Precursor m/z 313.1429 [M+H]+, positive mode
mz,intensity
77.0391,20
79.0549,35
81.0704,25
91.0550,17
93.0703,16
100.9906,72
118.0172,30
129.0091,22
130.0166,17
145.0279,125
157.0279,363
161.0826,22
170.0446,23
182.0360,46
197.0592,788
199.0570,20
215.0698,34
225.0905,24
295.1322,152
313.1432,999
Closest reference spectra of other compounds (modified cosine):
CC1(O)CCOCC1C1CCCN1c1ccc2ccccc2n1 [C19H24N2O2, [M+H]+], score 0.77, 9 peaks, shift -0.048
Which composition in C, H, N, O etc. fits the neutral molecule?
C14H21ClN4O2
What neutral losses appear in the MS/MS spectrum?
H2O (water) to 295.1322
Annotated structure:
CC1(O)CCOCC1C1CCCN1c1ncnc(N)c1Cl
MS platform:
Bruker timsTOF Pro 2
Energy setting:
stepped 20/40/60 eV
CCS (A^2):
167.9
